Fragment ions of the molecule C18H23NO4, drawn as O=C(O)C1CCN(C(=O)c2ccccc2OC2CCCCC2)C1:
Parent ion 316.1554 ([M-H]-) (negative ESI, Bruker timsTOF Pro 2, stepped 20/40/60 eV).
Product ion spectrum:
strong (>30%): 316.156
medium (5-30%): 93.033 97.067 136.041 190.082 190.088 272.164
weak (<5%): 234.087
Ion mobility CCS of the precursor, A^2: 188.0
